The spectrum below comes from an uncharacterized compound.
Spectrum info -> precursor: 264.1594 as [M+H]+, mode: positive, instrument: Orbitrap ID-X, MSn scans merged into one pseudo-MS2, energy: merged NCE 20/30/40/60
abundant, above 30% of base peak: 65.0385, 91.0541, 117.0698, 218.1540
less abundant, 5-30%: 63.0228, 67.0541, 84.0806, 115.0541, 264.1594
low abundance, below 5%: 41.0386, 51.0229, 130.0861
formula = C15H21NO3
smiles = O=C(O)C1(NC(CO)Cc2ccccc2)CCCC1
